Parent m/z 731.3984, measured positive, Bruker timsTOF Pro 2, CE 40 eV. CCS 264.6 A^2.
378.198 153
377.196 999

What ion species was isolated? [2M+Na]+
Deduce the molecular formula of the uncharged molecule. C20H26N4O2
